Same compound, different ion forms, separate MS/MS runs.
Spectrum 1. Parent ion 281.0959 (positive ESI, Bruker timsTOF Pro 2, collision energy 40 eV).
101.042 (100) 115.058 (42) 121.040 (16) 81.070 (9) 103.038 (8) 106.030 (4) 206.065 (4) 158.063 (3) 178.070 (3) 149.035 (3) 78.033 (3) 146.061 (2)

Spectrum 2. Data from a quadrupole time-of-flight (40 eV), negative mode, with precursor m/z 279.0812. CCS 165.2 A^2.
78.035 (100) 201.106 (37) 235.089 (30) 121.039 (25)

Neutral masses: 280.0886 from 281.0959 as [M+H]+; 280.0885 from 279.0812 as [M-H]-.
Question: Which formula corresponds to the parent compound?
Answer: C13H16N2O3S
Question: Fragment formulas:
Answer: from the [M-H]- precursor, 235.089 C12H15N2OS-; 121.039 C6H5N2O-; 78.035 C5H4N-
Question: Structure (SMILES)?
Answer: CC1(CNC(=O)c2ccc(C(=O)O)nc2)CCCS1
